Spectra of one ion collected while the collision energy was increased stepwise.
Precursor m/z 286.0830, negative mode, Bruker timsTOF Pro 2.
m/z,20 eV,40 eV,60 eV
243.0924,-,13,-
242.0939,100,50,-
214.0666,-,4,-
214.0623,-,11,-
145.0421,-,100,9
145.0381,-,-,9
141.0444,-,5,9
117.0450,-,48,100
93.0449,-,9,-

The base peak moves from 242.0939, C13H12N3O2-, at the lowest energy to 117.0450, C7H5N2-, at the highest.
adduct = [M-H]-
fragments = 242.0939 C13H12N3O2-; 214.0623 C11H8N3O2-; 145.0421 C8H5N2O-; 117.0450 C7H5N2-
formula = C14H13N3O4
smiles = c1nc2ccccn2c(=O)c1C(=O)N1CCCC1C(=O)O
